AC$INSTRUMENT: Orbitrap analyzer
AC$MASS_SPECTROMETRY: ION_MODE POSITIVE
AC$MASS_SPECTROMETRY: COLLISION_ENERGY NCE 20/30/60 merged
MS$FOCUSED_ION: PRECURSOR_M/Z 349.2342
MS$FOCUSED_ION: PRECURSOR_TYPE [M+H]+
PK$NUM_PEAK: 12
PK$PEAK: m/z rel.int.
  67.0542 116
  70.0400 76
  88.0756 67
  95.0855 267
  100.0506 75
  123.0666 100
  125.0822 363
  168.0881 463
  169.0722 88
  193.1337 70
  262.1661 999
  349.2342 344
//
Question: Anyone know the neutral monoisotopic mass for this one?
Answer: 348.2274
Question: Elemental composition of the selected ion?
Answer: C17H29N6O2+
Question: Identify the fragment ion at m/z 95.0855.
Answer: C7H11+
Question: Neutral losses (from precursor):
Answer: C4H9NO (morpholine) to 262.1661
Question: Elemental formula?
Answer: C17H28N6O2
Question: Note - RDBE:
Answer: 7
Question: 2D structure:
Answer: O=C(NCC1(N2CCOCC2)CCCCC1)N1CCn2cnnc2C1
